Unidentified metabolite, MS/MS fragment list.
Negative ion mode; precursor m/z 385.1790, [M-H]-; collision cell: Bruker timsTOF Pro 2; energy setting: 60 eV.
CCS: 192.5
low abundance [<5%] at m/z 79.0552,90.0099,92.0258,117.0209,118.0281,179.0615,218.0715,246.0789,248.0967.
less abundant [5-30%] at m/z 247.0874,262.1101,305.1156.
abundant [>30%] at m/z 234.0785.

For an [M-H]- ion, the uncharged species has mass 385.1790 + 1.0073 = 386.1863 Da.
Within 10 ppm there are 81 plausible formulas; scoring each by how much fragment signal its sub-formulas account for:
C10H25F2N10O2P -1.3 ppm, 98%
C22H22N6O +2.0 ppm, 100%
C20H27N4O2P -2.3 ppm, 100%
Equal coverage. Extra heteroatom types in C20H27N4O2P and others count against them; C22H22N6O stands (+2.0 ppm, RDBE 15).
Assign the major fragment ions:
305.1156 C16H13N6O-, loss of C6H8
262.1101 C15H12N5-, loss of C7H9NO
234.0785 C13H8N5-, loss of C9H13NO
118.0281 C7H4NO-, loss of C15H17N5
117.0209 C5HN4-, loss of C17H20N2O
Identification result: 3-cyclobutyl-N-[2-(1-{1H-pyrazolo[3,4-d]pyrimidin-4-yl}-2,3-dihydro-1H-indol-3-yl)ethyl]prop-2-ynamide (C22H22N6O) with SMILES n1cc2c(N3CC(CCNC(=O)C#CC4CCC4)c4ccccc43)ncnc2[nH]1.
